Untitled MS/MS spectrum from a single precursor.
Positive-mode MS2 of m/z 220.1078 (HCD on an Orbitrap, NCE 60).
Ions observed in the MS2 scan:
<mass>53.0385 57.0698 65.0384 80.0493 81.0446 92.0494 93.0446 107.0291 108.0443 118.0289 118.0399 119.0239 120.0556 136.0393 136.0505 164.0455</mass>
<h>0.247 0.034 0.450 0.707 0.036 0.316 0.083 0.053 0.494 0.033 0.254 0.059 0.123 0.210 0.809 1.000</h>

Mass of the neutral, [M+H]+ basis: 220.1078 - 1.0073 = 219.1005 Da
Neutral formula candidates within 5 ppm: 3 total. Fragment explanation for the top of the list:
C11H13N3O2 -1.2 ppm, 99%
C6H14ClN7 +2.7 ppm, 31%
C6H13F4N3O +4.8 ppm, 1%
The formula C11H13N3O2 best accounts for the observed fragments, at -1.2 ppm and RDBE 7.
How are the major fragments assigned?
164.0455 C7H6N3O2+, loss of C4H8
136.0505 C6H6N3O+, loss of C5H8O
120.0556 C6H6N3+, loss of C5H8O2
118.0399 C6H4N3+, loss of C5H10O2
57.0698 C4H9+, loss of C7H5N3O2; butyl cation
With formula C11H13N3O2, the structure that explains the spectrum is CCC(C)n1ncc2cc(C(=O)O)cnc21.
